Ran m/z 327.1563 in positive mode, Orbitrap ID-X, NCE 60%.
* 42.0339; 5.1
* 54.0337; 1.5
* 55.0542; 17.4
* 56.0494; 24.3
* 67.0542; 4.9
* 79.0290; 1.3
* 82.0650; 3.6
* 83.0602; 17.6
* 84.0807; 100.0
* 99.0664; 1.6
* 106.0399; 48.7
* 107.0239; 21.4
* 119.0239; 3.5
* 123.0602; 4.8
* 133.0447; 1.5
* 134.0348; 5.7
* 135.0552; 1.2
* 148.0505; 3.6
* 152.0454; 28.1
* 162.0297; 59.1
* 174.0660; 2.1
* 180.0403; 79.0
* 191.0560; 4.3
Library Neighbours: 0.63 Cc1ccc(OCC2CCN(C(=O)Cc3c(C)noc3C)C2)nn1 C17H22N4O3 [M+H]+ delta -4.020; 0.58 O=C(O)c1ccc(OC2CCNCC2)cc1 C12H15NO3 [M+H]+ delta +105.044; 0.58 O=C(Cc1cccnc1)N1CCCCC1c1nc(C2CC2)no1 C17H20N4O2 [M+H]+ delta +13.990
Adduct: [M+H]+
Formula: C16H18N6O2
Fragments: 162.0297 C7H4N3O2+, 106.0399 C5H4N3+, 84.0807 C5H10N+, 83.0602 C4H7N2+, 56.0494 C3H6N+
Smiles: Cc1cnn(C2CCN(C(=O)c3ccnc4[nH]c(=O)[nH]c34)CC2)c1
